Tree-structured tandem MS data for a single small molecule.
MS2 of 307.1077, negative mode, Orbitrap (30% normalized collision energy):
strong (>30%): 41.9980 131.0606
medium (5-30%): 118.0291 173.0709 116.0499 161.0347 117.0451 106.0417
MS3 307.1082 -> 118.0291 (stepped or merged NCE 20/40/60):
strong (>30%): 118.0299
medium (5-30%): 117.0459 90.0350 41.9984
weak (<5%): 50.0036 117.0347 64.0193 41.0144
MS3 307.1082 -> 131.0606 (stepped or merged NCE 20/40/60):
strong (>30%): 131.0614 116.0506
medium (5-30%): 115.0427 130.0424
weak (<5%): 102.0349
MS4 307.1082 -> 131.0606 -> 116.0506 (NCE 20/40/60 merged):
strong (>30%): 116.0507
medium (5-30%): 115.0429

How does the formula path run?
C18H15N2O3- -(C11H11NO2)-> C7H4NO-
C18H15N2O3- -(C10H8O3)-> C8H7N2- -(HN)-> C8H6N-
ADDUCT	[M-H]-
FORMULA	C18H16N2O3
SMILES	C#CCOc1ccccc1C=NNC(=O)C(O)c1ccccc1
